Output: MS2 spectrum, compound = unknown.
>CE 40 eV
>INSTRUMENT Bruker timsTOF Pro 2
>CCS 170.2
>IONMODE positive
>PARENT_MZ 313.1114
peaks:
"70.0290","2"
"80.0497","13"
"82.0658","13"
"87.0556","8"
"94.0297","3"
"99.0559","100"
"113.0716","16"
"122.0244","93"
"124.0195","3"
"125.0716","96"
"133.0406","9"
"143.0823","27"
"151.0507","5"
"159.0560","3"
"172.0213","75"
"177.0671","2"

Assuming [M+H]+, subtracting the adduct gives 313.1114 - 1.0073 = 312.1041 Da for the neutral.
Accurate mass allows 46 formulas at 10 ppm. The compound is C13H14F2N4O3 (+2.3 ppm, 8 rings plus double bonds).
Fragment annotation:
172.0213 C7H4F2NO2+, loss of C6H11N3O
113.0716 C5H9N2O+, loss of C8H6F2N2O2
99.0559 C4H7N2O+, loss of C9H8F2N2O2
82.0658 C5H8N+, loss of C8H7F2N3O3
80.0497 C5H6N+, loss of C8H9F2N3O3
Fragment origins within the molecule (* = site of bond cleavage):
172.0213 *C(=O)c1ccc(OC(F)F)nc1
99.0559 *C(*)N1CCNC1=O
80.0497 *c1ccc(*)nc1
Solution: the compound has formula C13H14F2N4O3 and SMILES O=C(c1ccc(OC(F)F)nc1)N1CC(N2CCNC2=O)C1.
